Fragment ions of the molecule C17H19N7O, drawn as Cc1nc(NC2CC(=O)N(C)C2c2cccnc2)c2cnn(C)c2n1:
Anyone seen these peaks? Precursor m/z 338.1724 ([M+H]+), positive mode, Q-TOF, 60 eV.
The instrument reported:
>30%: 91.055, 117.058 [C8H7N+], 118.065 [C8H8N+], 131.061 [C8H7N2+], 147.067 [C7H7N4+]
5-30%: 147.092 [C9H11N2+], 175.085
